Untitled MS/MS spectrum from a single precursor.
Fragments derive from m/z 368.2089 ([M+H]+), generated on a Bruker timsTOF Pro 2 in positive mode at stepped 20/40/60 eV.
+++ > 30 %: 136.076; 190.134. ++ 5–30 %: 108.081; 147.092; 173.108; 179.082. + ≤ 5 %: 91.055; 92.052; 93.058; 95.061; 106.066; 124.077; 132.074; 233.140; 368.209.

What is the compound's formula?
C20H25N5O2
Structure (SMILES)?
Cc1cc(C)c(CNC(=O)N2C3C=C(c4ccnn4C)CC2CC3)c(=O)[nH]1
